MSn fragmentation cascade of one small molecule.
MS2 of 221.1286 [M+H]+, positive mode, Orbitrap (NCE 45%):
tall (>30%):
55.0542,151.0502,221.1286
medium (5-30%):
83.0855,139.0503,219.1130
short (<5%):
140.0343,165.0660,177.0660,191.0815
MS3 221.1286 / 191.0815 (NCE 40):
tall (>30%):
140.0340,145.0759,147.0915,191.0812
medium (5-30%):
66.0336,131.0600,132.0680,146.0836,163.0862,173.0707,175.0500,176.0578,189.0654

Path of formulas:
C12H17N2O2+, minus C2H6 gives C10H11N2O2+
Top-ranked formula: C12H16N2O2
Proposed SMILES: CC1CCCN(c2cc(C(=O)O)ccn2)C1
